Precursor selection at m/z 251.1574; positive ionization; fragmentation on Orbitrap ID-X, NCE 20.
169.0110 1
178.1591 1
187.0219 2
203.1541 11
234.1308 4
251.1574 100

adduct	[M+H]+
formula	C14H22N2S
fragments	234.1308 C14H20NS+, 203.1541 C13H19N2+
groups	thioether
smiles	CSC1=NC2(CCCCC2)C2=C(CCCC2)N1
